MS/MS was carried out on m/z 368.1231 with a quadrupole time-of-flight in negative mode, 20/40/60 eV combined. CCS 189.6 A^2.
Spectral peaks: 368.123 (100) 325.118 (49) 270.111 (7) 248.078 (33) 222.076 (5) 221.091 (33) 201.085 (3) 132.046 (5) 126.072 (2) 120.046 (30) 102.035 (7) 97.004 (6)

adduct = [M-H]-
formula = C17H18F3N3O3
groups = amide, benzene ring, trifluoromethyl
smiles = O=C(COc1nnc(-c2ccccc2)o1)NC1CCCC(C(F)(F)F)C1
